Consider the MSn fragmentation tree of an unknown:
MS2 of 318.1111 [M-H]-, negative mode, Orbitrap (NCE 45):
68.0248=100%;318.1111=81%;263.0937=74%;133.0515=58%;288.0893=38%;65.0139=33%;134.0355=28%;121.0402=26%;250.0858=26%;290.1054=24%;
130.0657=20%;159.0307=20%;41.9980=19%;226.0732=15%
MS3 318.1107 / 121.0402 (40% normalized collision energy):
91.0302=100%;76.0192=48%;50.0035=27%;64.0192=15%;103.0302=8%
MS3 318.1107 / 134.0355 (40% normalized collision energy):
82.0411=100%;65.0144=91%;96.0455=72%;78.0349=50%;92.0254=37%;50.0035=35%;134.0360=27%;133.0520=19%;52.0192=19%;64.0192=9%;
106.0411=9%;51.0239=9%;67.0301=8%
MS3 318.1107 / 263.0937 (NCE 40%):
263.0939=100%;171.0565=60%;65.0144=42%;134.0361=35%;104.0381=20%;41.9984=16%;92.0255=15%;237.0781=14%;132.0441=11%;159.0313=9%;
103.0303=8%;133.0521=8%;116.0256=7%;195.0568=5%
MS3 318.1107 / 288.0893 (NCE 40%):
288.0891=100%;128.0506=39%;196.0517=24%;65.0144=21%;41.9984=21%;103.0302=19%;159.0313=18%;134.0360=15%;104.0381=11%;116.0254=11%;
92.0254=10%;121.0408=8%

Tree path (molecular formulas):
C16H12N7O-, minus H2N2 gives C16H10N5O-
FORMULA	C16H13N7O
SMILES	O=C(Nc1ccnc2ccnn12)c1ccc(Cn2cncn2)cc1
